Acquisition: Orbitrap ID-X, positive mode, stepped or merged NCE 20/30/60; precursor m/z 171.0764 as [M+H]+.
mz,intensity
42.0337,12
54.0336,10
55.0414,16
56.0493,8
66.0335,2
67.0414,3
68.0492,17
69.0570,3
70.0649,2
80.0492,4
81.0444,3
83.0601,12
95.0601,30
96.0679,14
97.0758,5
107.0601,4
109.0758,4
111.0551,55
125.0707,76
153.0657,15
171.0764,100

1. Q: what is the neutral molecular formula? C7H10N2O3
2. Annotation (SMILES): Cn1cc(CC(O)C(=O)O)cn1
